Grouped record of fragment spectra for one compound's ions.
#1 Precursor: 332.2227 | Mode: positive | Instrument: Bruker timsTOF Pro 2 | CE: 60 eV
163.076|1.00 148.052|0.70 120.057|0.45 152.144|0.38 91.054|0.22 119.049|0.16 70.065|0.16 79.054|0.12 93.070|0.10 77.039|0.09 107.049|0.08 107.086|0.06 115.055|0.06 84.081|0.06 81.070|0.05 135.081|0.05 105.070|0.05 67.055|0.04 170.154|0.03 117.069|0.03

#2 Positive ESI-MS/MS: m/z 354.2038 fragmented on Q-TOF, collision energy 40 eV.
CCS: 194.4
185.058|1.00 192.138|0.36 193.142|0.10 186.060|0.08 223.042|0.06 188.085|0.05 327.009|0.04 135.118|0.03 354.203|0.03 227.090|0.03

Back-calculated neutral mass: 331.2154 from 332.2227 as [M+H]+, 331.2146 from 354.2038 as [M+Na]+.
FORMULA: C20H29NO3
FRAGMENTS: from the [M+H]+ precursor, 163.076 C10H11O2+, 152.144 C10H18N+, 148.052 C9H8O2+, 120.057 C8H8O+, 91.054 C7H7+
SMILES: CC(C)c1ccc(C(=O)N2CCCC2C2CCCCC2O)c(O)c1
NAME: 2-[2-(2-hydroxycyclohexyl)pyrrolidine-1-carbonyl]-5-(propan-2-yl)phenol
